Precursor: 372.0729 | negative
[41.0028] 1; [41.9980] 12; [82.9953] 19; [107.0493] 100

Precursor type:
[M-H]-
Best-fit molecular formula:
C19H19NO3S2
Major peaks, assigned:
41.9980 CNO-
Seeing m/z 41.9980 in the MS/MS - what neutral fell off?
C18H18O2S2
Proposed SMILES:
Cc1ccccc1OCC(=O)NCC(O)(c1cccs1)c1cccs1
Instrument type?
Orbitrap ID-X
Energy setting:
NCE 60
